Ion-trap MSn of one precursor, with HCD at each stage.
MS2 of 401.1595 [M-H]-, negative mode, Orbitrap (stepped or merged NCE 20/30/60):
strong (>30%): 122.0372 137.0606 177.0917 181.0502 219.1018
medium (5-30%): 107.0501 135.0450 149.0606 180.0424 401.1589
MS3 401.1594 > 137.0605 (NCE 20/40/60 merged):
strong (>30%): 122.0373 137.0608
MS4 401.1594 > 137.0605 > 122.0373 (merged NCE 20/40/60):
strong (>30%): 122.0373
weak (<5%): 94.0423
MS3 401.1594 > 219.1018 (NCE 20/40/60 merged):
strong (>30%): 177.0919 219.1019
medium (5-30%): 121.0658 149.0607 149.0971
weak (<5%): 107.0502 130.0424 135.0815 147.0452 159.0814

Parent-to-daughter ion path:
C22H25O7- -(C14H16O5)-> C8H9O2- -(CH3)-> C7H6O2-
C22H25O7- -(C9H10O4)-> C13H15O3-
1. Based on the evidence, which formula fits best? C22H26O7
2. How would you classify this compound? Azaphilones
3. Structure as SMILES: O1CC2=C(C=C1CCC)CC(OC(=O)c1c(C)cc(OC)cc1O)C(C)(O)C2=O
